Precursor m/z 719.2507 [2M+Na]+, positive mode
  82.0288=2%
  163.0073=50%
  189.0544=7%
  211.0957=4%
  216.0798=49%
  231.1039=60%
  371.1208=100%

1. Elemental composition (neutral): C18H21FN2O2S
2. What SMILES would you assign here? c1(C)ccc(S(=O)CC(=O)NC(c2ccc(F)cc2)C(C)C)nc1
3. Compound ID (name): N-[1-(4-fluorophenyl)-2-methylpropyl]-2-[(5-methylpyridin-2-yl)sulfinyl]acetamide
4. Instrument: Bruker timsTOF Pro 2
5. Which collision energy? 60 eV
6. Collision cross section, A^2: 257.1
